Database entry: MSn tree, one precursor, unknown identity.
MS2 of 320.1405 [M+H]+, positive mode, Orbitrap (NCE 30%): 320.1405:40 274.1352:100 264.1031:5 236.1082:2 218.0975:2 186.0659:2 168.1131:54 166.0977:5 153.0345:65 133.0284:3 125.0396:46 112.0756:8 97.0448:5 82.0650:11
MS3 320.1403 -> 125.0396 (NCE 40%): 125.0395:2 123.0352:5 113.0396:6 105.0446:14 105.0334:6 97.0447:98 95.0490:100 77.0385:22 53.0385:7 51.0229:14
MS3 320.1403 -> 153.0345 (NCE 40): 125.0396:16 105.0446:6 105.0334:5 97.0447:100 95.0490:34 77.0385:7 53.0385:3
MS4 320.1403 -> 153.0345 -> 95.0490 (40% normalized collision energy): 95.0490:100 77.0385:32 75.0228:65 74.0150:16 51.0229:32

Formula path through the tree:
C16H19FN3O3+ -(C9H13N3O2)-> C7H6FO+
C16H19FN3O3+ -(C8H13N3O)-> C8H6FO2+
1. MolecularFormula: C16H18FN3O3
2. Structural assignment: Cc1noc(C2CCN(C(C(=O)O)c3ccccc3F)CC2)n1
